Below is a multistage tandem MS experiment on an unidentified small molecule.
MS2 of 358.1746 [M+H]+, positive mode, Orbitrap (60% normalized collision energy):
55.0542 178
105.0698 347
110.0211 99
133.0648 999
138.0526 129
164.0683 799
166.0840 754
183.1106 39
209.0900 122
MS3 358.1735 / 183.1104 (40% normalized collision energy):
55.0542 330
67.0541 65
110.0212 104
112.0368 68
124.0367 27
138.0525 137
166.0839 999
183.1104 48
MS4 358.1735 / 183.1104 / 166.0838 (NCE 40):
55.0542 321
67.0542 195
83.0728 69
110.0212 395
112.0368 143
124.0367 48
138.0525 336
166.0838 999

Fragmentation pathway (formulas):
C17H23F3N3O2+, minus C10H9NO2 gives C7H14F3N2+, minus H3N gives C7H11F3N+
1. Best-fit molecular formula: C17H22F3N3O2
2. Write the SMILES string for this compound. O=C(NCC1CCN(CC(F)(F)F)C1)NC1c2ccccc2CC1O
